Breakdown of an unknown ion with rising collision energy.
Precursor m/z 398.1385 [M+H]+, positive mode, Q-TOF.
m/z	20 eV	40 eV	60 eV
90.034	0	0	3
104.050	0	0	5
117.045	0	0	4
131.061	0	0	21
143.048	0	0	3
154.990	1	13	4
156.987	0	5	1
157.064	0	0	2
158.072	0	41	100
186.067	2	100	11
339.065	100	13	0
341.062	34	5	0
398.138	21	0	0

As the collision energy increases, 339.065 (C17H12ClN4O2+) gives way to 158.072 (C9H8N3+) as the dominant ion.
Formula: C20H20ClN5O2
Smiles: C(C)CNC(=O)c1ccc(NC(=O)c2cncc(-c3cnn(C)c3)c2)cc1Cl
